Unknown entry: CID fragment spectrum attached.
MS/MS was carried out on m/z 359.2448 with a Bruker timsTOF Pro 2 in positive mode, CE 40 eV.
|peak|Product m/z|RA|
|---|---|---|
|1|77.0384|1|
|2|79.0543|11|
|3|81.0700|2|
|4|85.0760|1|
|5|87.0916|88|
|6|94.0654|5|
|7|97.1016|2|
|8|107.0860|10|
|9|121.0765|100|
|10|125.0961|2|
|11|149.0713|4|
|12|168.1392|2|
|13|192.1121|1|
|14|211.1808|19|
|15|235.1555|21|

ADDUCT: [M+H]+
NEUTRAL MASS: 358.2369
PRECURSOR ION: C20H31N4O2+
FORMULA: C20H30N4O2
RDBE: 8
SMILES: O=C(CCC1CCCC1)N1CCN(C(=O)C2CCc3cn[nH]c3C2)CC1
